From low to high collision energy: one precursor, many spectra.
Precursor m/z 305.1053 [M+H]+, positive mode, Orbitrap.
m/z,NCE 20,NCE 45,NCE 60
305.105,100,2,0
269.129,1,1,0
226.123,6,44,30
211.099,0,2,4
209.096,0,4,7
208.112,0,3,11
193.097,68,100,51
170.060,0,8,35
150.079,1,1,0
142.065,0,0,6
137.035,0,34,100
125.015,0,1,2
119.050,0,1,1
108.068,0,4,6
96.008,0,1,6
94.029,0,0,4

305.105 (C16H18ClN2O2+) dominates at low energy and 137.035 (C6H5N2O2+) at high energy.
Q: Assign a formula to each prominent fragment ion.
226.123 C15H16NO+; 208.112 C15H14N+; 193.097 C10H13N2O2+; 170.060 C11H8NO+; 137.035 C6H5N2O2+
Anyone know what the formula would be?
C16H17ClN2O2
Annotated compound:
4-(2-chlorophenyl)-7,7-dimethyl-4,6,7,8-tetrahydroquinazoline-2,5(1H,3H)-dione
Which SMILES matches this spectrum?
CC1(C)CC(=O)C2=C(C1)NC(=O)NC2c1ccccc1Cl
